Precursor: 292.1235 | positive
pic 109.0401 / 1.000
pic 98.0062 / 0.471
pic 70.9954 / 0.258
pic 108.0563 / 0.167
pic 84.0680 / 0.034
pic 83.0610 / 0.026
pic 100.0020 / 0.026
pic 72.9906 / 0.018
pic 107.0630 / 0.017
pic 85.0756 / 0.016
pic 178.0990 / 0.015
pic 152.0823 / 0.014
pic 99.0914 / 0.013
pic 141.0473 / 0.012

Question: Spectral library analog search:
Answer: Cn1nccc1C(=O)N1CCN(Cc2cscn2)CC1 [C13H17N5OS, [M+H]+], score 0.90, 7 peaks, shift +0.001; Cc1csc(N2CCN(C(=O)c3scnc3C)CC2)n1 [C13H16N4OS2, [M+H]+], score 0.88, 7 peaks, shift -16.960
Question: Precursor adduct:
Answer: [M+H]+
Question: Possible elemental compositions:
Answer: C14H23Cl2NO (+1.9 ppm), C11H22N3O2PS (-2.8 ppm), C13H17N5OS (+2.9 ppm), C7H20Cl2FN7 (+7.2 ppm); 26 CHNOPSFCl formulas within 10 ppm
Question: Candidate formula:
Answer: C13H17N5OS
Question: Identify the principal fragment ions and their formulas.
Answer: 109.0401 C5H5N2O+, 108.0563 C5H6N3+, 98.0062 C4H4NS+
Question: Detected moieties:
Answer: amide; tertiary amine; piperazine; pyrazole; thiazole
Question: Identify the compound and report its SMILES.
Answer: Cc1cc(C(=O)N2CCN(Cc3cscn3)CC2)[nH]n1
Question: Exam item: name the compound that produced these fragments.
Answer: 1-(3-methyl-1H-pyrazole-5-carbonyl)-4-[(1,3-thiazol-4-yl)methyl]piperazine
Question: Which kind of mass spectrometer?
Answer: Bruker timsTOF Pro 2
Question: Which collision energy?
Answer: 60 eV
Question: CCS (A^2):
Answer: 169.9
